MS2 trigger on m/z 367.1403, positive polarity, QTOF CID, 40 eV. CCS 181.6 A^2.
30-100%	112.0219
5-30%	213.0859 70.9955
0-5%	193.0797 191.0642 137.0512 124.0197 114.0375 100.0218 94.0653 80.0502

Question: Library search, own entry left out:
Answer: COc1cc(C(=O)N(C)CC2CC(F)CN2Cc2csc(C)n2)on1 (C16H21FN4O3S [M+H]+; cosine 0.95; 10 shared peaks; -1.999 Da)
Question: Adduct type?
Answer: [M+H]+
Question: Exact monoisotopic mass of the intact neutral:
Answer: 366.1326
Question: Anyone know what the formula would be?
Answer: C17H20F2N4OS
Question: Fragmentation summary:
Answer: 213.0859 C10H14FN2S+, 193.0797 C10H13N2S+, 124.0197 C6H3FNO+, 112.0219 C5H6NS+
Question: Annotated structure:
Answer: Cc1nc(CN2CC(F)CC2CN(C)C(=O)c2ccncc2F)cs1
